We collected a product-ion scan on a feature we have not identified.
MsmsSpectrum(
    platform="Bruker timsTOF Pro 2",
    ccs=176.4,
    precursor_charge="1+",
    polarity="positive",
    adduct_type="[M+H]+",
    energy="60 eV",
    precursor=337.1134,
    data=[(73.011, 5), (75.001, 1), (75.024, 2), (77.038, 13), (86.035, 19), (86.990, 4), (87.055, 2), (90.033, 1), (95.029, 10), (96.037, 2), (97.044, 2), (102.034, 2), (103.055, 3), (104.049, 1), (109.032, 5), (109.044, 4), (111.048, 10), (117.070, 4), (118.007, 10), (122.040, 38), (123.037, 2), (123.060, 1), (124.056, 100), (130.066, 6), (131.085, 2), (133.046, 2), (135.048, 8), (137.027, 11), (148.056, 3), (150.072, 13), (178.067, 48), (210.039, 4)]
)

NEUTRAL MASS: 336.1056
FRAGMENTS: 178.067 C10H9FNO+; 124.056 C7H7FN+; 122.040 C7H5FN+
FORMULA: C15H17FN4O2S
SMILES: CCCn1c(O)nnc1SC1CCN(c2ccccc2F)C1=O
